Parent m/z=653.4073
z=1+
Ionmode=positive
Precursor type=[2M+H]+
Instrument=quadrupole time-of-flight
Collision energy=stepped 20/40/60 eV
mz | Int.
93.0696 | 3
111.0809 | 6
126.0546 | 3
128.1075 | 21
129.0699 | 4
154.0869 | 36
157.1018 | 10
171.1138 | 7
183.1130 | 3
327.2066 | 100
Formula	C20H26N2O2
Rdbe	9
Groups	urea, benzene ring, pyrrolidine
Smiles	O=C(NCC1CC12CCc1ccccc12)N1CCC2(CCOC2)C1
